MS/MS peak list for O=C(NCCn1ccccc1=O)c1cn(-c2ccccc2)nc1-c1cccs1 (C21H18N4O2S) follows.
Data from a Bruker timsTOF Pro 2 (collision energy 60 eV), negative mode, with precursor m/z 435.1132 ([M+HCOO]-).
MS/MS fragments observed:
94.0297 100 C5H4NO-
225.0499 29 C13H9N2S-
149.0175 4 C7H5N2S-
223.0344 3 C13H7N2S-
